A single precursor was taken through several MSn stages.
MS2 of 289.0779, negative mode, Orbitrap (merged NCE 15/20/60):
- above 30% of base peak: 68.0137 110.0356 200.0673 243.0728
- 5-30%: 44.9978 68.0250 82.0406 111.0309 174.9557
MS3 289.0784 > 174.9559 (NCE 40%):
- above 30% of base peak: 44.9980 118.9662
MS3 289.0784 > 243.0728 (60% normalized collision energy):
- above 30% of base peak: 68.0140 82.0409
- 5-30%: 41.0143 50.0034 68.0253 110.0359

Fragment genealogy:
C9H13N4O7- -(CH2O2)-> C8H11N4O5-
adduct: [M+HCOO]-
formula: C8H12N4O5
class: Organic oxygen compounds > Organooxygen compounds > Carbohydrates and carbohydrate conjugates
name: 5-azacytidine
smiles: Nc1ncn(C2OC(CO)C(O)C2O)c(=O)n1
reported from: Streptomyces sparsogenes
